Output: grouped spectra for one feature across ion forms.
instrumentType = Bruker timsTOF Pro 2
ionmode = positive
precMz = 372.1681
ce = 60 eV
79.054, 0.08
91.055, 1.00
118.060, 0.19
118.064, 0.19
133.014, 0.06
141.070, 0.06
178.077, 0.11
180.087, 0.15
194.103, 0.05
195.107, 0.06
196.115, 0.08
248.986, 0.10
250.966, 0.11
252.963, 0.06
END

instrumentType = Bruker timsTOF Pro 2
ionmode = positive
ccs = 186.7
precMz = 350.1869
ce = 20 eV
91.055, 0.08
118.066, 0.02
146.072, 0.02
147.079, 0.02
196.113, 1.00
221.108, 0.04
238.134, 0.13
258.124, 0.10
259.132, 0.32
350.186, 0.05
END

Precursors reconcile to 349.1789 from 372.1681 as [M+Na]+; 349.1796 from 350.1869 as [M+H]+.
Q: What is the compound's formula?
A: C21H23N3O2
Q: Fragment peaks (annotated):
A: from the [M+Na]+ precursor, 178.077 C14H10+; 133.014 C5H4NNaO2+; 118.064 C8H8N+; 91.055 C7H7+; 79.054 C6H7+
Q: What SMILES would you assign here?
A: c1ccc(Cc2ccccc2NCc2noc(C3CCOCC3)n2)cc1
